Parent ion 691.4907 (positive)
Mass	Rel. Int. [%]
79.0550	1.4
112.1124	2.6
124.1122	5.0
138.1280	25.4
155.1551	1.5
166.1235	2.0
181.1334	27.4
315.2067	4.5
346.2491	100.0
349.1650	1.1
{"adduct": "[2M+H]+", "formula": "C20H31N3O2", "fragments": "346.2491 C20H32N3O2+, 315.2067 C19H27N2O2+, 181.1334 C10H17N2O+, 138.1280 C9H16N+, 124.1122 C8H14N+", "groups": "methoxy; tertiary amine; urea; benzene ring; piperidine", "smiles": "c1cc(OC)ccc1CCCNC(=O)NC1CC2CCCC(C1)N2C", "name": "3-[3-(4-methoxyphenyl)propyl]-1-{9-methyl-9-azabicyclo[3.3.1]nonan-3-yl}urea", "instrument": "Bruker timsTOF Pro 2", "collision_energy": "60 eV", "ccs": "265.9"}
